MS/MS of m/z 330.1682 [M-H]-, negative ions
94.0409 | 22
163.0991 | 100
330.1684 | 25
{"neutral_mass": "331.1757", "formula": "C15H21N7O2", "fragments": "163.0991 C8H11N4-; 94.0409 C4H4N3-", "rdbe": "9", "groups": "methoxy; urea; piperazine; pyrazole; pyrimidine", "smiles": "COCCn1cc(NC(=O)N2CCN(c3ncccn3)CC2)cn1", "instrument": "Bruker timsTOF Pro 2", "collision_energy": "20/40/60 eV combined", "ccs": "190.5"}
